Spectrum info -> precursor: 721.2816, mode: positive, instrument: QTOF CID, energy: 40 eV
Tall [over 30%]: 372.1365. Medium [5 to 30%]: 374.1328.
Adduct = [2M+Na]+
Formula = C17H23N3O3S
